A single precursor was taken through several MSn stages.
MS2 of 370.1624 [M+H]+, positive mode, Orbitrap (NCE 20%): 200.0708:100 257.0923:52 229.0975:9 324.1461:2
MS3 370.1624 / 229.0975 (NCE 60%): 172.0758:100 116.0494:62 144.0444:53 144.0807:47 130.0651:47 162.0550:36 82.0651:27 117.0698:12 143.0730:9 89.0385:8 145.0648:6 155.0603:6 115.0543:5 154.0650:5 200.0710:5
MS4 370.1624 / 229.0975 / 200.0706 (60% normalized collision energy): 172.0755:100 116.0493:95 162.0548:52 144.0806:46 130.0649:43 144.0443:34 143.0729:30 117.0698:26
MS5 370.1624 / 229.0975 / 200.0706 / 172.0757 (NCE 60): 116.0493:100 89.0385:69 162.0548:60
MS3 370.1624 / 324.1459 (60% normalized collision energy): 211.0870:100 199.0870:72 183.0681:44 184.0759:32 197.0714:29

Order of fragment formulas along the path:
C17H20N7O3+, minus C4H7N5O gives C13H13N2O2+, minus CH3N gives C12H10NO2+, minus CO gives C11H10NO+
C17H20N7O3+, minus H2N2O gives C17H18N5O2+
{"formula": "C17H19N7O3", "smiles": "N(CCn1ncnn1)C(=O)CN1C(=O)c2ccccc2N2C(=O)CCC12C"}
